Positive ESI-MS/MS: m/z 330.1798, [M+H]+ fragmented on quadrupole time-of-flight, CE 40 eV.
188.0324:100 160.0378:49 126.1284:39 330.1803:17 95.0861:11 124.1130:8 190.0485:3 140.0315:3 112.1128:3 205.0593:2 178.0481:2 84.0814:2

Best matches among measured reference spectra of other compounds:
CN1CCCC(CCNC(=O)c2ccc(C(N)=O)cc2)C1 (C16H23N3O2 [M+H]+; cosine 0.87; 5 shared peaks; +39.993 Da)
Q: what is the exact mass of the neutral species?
329.1715
Formula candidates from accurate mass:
C11H20FN9O2 (+0.4 ppm), C16H22F3N3O (+3.1 ppm), C16H25F2N3S (-3.7 ppm), C9H25FN7O3P (-4.6 ppm), C13H29ClFN3OS (+6.5 ppm); 34 CHNOPSFCl formulas within 10 ppm
Provide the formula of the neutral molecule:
C16H22F3N3O
Give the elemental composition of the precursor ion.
C16H23F3N3O+
Assign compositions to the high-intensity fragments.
188.0324 C8H5F3NO+, 160.0378 C7H5F3N+, 126.1284 C8H16N+
Contained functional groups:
amide; tertiary amine; pyridine; trifluoromethyl
Structural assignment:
Cc1ncc(C(F)(F)F)cc1C(=O)NCC1CCCCN(C)C1
